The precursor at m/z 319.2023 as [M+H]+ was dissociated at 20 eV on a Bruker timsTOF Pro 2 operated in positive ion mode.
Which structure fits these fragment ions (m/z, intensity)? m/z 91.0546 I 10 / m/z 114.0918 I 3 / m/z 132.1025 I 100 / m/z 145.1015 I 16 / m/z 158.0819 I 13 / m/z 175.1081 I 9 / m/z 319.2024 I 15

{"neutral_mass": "318.1943", "fragments": "175.1081 C7H15N2O3+; 158.0819 C7H12NO3+; 145.1015 C11H13+; 132.1025 C6H14NO2+; 91.0546 C7H7+", "diagnostic_ions": "91.0546 = benzyl/tropylium", "formula": "C18H26N2O3", "smiles": "C=CCCC(NC(=O)N1CC(C)OC(CO)C1)c1ccccc1"}
